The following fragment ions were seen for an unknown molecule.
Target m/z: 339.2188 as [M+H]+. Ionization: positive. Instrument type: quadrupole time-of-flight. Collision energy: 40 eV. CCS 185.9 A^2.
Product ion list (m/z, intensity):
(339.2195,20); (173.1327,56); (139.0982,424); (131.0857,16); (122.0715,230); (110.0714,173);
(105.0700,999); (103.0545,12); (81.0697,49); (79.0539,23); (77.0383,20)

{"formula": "C20H26N4O", "smiles": "Cc1ccccc1C1(C(=O)NCc2nnc3n2CCC3)CCCCC1"}
